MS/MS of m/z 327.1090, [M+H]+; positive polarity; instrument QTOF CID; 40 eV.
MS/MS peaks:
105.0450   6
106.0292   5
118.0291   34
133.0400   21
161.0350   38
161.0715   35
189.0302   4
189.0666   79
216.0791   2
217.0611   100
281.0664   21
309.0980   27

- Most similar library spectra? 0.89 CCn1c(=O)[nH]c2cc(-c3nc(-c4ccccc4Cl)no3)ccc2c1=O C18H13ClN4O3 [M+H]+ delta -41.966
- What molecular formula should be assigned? C16H14N4O4
- Which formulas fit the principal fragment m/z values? 217.0611 C11H9N2O3+; 189.0666 C10H9N2O2+; 161.0350 C8H5N2O2+
- Neutral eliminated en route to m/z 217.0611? C5H6N2O
- Report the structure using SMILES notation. c12cc(C(=O)Nc3cccnc3O)ccc1c(=O)n(CC)c(=O)[nH]2
